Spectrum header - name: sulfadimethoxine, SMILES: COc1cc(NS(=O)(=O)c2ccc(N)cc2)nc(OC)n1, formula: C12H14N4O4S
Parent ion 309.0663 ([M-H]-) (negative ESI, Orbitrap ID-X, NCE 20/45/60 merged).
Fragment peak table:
strong (>30%): 66.0090 309.0651 [C12H13N4O4S-]
medium (5-30%): 41.9980 65.0138 122.0350 [C5H4N3O-] 154.0610 [C6H8N3O2-] 174.0661 195.0217
weak (<5%): 64.0060 92.0245 [C4H2N3-] 131.0605 139.0377 [C5H5N3O2-] 144.0556 171.0222 [C6H7N2O2S-] 215.0560 229.0715
